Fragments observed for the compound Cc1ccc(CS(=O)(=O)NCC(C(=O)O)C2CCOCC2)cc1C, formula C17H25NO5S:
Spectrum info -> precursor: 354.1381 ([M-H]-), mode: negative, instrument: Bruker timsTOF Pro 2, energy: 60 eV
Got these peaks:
<63.9624, 5.6> [O2S-], <78.9729, 100.0> [HNO2S-], <143.0731, 2.8> [C7H11O3-], <172.0970, 7.0> [C8H14NO3-], <198.0585, 4.6> [C9H12NO2S-]
Ion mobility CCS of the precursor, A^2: 183.3
